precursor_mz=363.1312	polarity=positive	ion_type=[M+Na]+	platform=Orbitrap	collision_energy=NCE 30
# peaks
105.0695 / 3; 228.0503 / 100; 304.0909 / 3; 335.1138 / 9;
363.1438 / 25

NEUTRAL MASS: 340.1423
CANDIDATE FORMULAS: C19H20N2O4 (-1.0 ppm), C12H26ClN4O3P (-3.3 ppm), C10H19F3N8S (+4.2 ppm); 31 CHNOPSFCl formulas within 5 ppm
FORMULA: C19H20N2O4
FRAGMENTS: 228.0503 C10H9N2NaO3+
SMILES: CCCc1ccc(OCc2ccc(C(=O)Nc3cc(C)on3)o2)cc1
